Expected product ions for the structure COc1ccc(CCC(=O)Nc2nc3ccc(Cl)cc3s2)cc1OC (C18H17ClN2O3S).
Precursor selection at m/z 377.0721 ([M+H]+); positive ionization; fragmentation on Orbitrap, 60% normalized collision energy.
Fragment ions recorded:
150.0245 14 "C7H6N2S+"
151.0752 45 "C9H11O2+"
157.9824 2
184.9933 100 "C7H6ClN2S+"
